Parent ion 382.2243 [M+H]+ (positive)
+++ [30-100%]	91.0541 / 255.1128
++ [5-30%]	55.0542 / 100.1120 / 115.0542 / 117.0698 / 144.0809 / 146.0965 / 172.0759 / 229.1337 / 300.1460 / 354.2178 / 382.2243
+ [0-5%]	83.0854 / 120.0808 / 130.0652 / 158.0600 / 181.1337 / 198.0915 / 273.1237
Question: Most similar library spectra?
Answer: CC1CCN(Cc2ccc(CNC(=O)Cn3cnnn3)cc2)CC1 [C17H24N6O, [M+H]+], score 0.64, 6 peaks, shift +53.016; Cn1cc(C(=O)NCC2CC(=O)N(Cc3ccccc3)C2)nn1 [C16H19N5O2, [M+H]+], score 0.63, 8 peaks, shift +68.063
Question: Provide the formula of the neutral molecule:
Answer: C21H27N5O2
Question: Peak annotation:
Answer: 172.0759 C11H10NO+; 144.0809 C10H10N+; 91.0541 C7H7+
Question: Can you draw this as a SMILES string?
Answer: O=C(NC1CCCCC1)c1cn(CC2CC(=O)N(Cc3ccccc3)C2)nn1
Question: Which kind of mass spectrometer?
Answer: Orbitrap ID-X
Question: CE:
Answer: merged NCE 20/30/60
